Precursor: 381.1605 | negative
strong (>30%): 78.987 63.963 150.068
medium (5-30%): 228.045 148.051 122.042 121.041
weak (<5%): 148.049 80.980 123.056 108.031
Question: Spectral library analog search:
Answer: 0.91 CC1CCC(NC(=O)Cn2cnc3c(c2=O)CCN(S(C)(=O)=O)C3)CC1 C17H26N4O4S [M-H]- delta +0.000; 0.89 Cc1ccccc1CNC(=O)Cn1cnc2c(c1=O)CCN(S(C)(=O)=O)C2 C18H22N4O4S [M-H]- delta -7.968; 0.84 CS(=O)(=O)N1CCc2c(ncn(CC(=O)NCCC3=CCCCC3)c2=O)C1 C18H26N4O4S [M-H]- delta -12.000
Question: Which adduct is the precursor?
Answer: [M-H]-
Question: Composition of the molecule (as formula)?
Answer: C17H26N4O4S
Question: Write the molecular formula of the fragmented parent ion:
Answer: C17H25N4O4S-
Question: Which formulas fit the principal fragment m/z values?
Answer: 150.068 C7H8N3O-; 78.987 CH3O2S-; 63.963 O2S-
Question: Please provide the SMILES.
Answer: C1CCCC(NC(=O)Cn2cnc3c(c2=O)CCN(S(C)(=O)=O)C3)C1C
Question: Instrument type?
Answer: Bruker timsTOF Pro 2
Question: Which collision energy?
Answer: 60 eV
Question: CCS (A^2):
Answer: 190.0
